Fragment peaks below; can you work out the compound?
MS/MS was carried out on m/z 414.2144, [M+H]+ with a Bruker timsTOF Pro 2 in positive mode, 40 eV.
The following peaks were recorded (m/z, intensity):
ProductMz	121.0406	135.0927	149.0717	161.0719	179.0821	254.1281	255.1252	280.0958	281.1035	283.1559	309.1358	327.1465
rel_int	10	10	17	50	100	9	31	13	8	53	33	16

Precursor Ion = C21H28N5O4+
Neutral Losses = C4H9NO (morpholine) to 327.1465
Formula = C21H27N5O4
Rdbe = 11
Smiles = CCOc1cccnc1C(=O)NCC1CCn2ncc(C(=O)N3CCOCC3)c2C1
Name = 3-ethoxy-N-{[3-(morpholine-4-carbonyl)-4H,5H,6H,7H-pyrazolo[1,5-a]pyridin-5-yl]methyl}pyridine-2-carboxamide
